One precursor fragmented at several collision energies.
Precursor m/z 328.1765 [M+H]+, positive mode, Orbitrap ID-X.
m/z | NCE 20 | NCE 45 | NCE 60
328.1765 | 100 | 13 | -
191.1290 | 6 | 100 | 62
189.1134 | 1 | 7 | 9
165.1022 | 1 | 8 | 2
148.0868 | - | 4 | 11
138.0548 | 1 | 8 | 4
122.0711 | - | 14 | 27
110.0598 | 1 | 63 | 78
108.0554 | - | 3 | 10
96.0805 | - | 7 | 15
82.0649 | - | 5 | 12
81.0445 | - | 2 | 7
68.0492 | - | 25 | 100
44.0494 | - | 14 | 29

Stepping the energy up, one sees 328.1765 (C17H22N5O2+) lose its lead to 68.0492 (C4H6N+).
Q: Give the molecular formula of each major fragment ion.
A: 191.1290 C10H15N4+, 148.0868 C8H10N3+, 122.0711 C6H8N3+, 110.0598 C6H8NO+, 96.0805 C6H10N+, 82.0649 C5H8N+, 68.0492 C4H6N+, 44.0494 C2H6N+
Q: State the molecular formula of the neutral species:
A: C17H21N5O2
Q: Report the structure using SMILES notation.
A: N1(c2cnccn2)CC2CN(C(=O)Cc3c(C)noc3C)CC2C1
